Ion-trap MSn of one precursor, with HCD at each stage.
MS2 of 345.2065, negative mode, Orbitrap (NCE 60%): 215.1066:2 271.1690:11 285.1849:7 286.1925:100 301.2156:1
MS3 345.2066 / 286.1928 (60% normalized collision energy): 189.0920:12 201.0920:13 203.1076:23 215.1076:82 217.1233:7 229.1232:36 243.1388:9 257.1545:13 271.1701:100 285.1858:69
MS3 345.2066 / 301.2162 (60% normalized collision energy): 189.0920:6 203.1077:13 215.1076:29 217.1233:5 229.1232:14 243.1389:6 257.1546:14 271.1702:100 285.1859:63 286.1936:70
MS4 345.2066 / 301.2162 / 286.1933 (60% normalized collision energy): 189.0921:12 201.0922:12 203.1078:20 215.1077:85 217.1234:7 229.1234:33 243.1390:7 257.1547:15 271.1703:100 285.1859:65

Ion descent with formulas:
C21H29O4-, minus C2H3O2 gives C19H26O2-
C21H29O4-, minus CO2 gives C20H29O2-, minus CH3 gives C19H26O2-
Precursor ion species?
[M-H]-
What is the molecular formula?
C21H30O4
What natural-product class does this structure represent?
Terpenoids / Diterpenoids / Abietane diterpenoids
Name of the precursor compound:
12-O-Methylcarnosic acid
Identify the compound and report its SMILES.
COc1c(C(C)C)cc2c(c1O)C1(C(=O)O)CCCC(C)(C)C1CC2
What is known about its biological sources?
Salvia officinalis, Salvia rosmarinus, among others
